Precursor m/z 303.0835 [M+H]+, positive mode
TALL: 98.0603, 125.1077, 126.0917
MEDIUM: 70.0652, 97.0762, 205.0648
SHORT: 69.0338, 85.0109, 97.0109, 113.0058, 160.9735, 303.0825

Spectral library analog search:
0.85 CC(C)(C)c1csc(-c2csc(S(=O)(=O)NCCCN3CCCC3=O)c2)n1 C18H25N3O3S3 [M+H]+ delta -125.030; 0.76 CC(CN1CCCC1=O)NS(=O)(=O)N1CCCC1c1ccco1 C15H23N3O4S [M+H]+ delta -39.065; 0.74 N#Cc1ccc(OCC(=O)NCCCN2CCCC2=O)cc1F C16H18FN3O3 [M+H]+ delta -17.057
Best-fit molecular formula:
C12H18N2O3S2
Structure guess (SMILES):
Cc1ccc(S(=O)(=O)NCCCN2CCCC2=O)s1
Instrument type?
Bruker timsTOF Pro 2
Energy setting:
stepped 20/40/60 eV
CCS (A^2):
164.3
